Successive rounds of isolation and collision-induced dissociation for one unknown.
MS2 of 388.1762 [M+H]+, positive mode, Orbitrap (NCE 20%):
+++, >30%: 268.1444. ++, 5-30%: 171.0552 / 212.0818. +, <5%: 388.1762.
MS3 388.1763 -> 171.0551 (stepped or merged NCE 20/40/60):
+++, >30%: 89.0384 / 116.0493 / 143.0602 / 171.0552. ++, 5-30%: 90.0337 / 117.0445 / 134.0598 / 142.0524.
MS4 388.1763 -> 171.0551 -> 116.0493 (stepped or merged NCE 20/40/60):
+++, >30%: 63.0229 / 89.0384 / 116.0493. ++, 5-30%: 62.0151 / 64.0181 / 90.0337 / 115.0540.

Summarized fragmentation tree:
C22H22N5O2+ -(C12H15N3O)-> C10H7N2O+ -(C2HNO)-> C8H6N+
1. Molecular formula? C22H21N5O2
2. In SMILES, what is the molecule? N#Cc1ccnc(OCC2CCCN(C(=O)c3cccc(-n4cccn4)c3)C2)c1
